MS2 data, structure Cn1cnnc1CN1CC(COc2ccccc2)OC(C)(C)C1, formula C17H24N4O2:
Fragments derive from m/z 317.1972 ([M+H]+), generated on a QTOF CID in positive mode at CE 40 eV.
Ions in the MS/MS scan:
{"peak_list": [[84.0818,9,"C5H10N+"],[85.0899,8,"C5H11N+"],[86.0977,3,"C5H12N+"],[98.0610,42,"C5H8NO+"],[98.0976,32,"C6H12N+"],[107.0502,5,"C7H7O+"],[113.1205,8,"C7H15N+"],[114.0926,7,"C6H12NO+"],[126.0923,3,"C7H12NO+"],[127.0998,3,"C5H11N4+"],[131.0508,3,"C9H7O+"],[133.0654,3,"C9H9O+"],[140.1082,14,"C8H14NO+"],[141.1151,11,"C6H13N4+"],[219.1264,3,"C11H15N4O+"],[234.1496,100,"C14H20NO2+"]]}
Collision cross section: 176.9
